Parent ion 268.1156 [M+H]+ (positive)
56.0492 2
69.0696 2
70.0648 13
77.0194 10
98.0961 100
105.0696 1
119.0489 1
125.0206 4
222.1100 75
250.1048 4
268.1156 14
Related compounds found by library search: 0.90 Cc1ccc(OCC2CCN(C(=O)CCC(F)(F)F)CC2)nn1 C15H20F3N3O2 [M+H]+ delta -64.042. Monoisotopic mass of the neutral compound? 267.1082. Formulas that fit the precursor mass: C11H16F3NO3 (+0.4 ppm), C7H15F2N7S (+2.1 ppm), C14H18FNOS (-3.7 ppm), C14H15F2NO2 (+4.6 ppm), C7H18N5O4P (-4.9 ppm); 8 CHNOPSFCl formulas within 5 ppm. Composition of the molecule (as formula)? C11H16F3NO3. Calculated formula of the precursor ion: C11H17F3NO3+. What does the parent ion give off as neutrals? H2O (water) to 250.1048; CH2O2 (formic acid (or H2O + CO)) to 222.1100. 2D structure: CC1(C(=O)O)CCCN(C(=O)CCC(F)(F)F)C1. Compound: 3-methyl-1-(4,4,4-trifluorobutanoyl)piperidine-3-carboxylic acid. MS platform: Orbitrap ID-X. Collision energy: merged NCE 20/30/60.
